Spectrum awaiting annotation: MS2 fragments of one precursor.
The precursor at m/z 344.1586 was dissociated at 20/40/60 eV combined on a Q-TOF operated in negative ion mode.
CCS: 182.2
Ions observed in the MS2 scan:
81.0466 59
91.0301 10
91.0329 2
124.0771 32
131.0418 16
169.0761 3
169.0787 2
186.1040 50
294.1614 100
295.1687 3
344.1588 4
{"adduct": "[M-H]-", "neutral_mass": "345.1653", "formula": "C19H21F2N3O", "name": "2-(cyclopent-2-en-1-yl)-N-{2-[1-(difluoromethyl)-1H-imidazol-2-yl]-1-phenylethyl}acetamide", "smiles": "O=C(CC1C=CCC1)NC(Cc1nccn1C(F)F)c1ccccc1"}
